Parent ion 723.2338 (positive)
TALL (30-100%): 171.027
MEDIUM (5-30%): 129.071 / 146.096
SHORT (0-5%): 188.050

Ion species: [2M+H]+. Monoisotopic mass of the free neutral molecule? 361.1126. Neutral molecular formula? C19H17F2NO4. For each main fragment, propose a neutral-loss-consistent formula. 146.096 C10H12N+. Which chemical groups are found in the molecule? carboxylic acid; amide; benzene ring; pyrrolidine. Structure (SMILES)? O=C(O)C1CCC(c2ccccc2)N1C(=O)c1ccc(OC(F)F)cc1. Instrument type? Bruker timsTOF Pro 2. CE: 60 eV. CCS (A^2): 250.7.
